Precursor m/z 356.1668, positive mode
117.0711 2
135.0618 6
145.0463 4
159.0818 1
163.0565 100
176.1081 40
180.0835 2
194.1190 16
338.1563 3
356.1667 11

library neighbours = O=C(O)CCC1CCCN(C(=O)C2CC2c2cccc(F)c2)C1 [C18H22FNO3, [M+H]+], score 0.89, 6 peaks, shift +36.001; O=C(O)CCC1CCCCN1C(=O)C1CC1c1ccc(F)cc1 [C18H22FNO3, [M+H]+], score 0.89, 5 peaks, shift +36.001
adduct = [M+H]+
formula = C21H22FNO3
fragments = 163.0565 C10H8FO+; 145.0463 C10H6F+; 135.0618 C9H8F+
smiles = O=C(O)CCC(Cc1ccccc1)NC(=O)C1CC1c1cccc(F)c1
instrument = Bruker timsTOF Pro 2
collision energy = 20 eV
ccs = 186.9
